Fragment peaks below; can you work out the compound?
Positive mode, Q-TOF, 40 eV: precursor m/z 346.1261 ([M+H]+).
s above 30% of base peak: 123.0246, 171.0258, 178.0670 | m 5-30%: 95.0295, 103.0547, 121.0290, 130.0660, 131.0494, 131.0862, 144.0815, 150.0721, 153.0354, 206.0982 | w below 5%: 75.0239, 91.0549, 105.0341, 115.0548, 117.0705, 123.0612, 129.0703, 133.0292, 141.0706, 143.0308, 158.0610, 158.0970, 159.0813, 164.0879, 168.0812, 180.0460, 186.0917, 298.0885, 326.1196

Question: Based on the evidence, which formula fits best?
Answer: C19H17F2NO3
Question: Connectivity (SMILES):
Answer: O=C(c1ccccc1OC(F)F)N1CCC2(C1)OCc1ccccc12
